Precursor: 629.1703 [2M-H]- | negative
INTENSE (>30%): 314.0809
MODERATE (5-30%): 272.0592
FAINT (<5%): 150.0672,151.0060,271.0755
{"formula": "C15H14ClN5O", "fragments": "314.0809 C15H13ClN5O-, 272.0592 C14H11ClN3O-", "name": "2-[3-(2-amino-6-hydroxypyrimidin-4-yl)pyrrolidin-1-yl]-5-chlorobenzonitrile", "smiles": "n1c(C2CCN(c3ccc(Cl)cc3C#N)C2)cc(O)nc1N", "instrument": "Bruker timsTOF Pro 2", "collision_energy": "stepped 20/40/60 eV", "ccs": "274.7"}
